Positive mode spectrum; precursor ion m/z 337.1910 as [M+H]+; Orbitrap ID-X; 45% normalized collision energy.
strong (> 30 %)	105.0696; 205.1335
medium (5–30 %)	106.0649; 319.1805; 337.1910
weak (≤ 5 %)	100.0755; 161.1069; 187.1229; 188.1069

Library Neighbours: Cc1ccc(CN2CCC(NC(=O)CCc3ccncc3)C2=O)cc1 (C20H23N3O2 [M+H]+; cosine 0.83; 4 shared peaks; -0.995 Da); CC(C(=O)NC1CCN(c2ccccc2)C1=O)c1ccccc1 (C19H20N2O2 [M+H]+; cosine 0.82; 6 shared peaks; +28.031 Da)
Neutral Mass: 336.1838
Formula: C21H24N2O2
Smiles: C1CCCN(c2cc(NC(=O)Cc3cccc(C)c3)ccc2C)C1=O
